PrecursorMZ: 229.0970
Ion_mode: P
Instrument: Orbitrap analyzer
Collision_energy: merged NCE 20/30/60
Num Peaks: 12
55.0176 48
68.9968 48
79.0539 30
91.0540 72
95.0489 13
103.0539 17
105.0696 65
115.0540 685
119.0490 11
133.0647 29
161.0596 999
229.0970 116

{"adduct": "[M+H]+", "formula": "C13H12N2O2", "smiles": "c1cn(Cc2ccc(C=CC(=O)O)cc2)cn1", "name": "ozagrel"}
